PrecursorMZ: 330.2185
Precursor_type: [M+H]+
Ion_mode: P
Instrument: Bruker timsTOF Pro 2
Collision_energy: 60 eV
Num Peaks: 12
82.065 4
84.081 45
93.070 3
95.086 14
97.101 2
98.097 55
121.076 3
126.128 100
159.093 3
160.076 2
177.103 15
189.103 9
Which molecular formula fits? C19H27N3O2. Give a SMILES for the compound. CCC1CCCCN1CC(=O)Nc1cccc(N2CCCC2=O)c1.
